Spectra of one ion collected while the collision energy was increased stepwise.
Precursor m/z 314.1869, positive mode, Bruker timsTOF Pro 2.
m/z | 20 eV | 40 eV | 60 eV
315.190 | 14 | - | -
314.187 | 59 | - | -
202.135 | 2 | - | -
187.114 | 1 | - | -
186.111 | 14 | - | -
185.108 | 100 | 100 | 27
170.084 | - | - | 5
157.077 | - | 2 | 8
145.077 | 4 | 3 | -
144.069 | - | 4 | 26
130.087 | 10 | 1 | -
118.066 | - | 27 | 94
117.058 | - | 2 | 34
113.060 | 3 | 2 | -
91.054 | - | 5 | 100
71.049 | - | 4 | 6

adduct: [M+H]+
formula: C18H23N3O2
smiles: CCC(NC(=O)CC1CCCO1)c1nc(-c2ccccc2)c[nH]1
